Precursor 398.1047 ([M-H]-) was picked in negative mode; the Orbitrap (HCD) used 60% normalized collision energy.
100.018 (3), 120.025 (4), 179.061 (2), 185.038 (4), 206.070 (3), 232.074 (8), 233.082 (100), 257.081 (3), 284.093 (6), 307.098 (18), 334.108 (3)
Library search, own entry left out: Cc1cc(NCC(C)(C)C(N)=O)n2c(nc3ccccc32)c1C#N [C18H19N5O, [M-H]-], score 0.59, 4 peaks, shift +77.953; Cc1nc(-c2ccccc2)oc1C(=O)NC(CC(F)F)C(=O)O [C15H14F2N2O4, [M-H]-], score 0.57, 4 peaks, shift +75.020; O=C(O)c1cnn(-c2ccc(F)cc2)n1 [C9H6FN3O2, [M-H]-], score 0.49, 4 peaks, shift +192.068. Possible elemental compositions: C13H26Cl2F3N3OS (-1.5 ppm), C22H14FN5O2 (-2.9 ppm), C10H25F3N5O2PS2 (-4.9 ppm); 82 CHNOPSFCl formulas within 5 ppm. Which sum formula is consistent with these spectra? C22H14FN5O2. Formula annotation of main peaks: 334.108 C21H12N5-. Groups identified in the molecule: carboxylic acid; benzene ring; pyridine; imidazole; aryl fluoride. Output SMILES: O=C(O)c1ccc(-c2cnc3ncc(Cc4ccc5ncccc5c4)n3n2)cc1F.
